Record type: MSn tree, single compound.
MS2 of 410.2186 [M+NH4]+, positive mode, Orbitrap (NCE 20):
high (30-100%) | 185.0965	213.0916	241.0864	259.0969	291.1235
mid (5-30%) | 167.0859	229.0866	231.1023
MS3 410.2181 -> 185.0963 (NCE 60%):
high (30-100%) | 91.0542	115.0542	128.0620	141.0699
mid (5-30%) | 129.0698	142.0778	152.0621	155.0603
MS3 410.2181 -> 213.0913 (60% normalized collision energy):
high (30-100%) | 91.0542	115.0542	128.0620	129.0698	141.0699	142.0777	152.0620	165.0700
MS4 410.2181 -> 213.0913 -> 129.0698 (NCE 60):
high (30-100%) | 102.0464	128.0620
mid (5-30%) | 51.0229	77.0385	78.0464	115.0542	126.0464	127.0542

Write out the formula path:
C21H32NO7+ -(C8H19NO6)-> C13H13O+
C21H32NO7+ -(C7H19NO5)-> C14H13O2+
FORMULA: C21H28O7
CLASS: Terpene lactones
SMILES: C=C1C(=O)OC2C=C(CO)CCC=C(C=O)C(OC)C(OC(=O)C(C)CC)C12
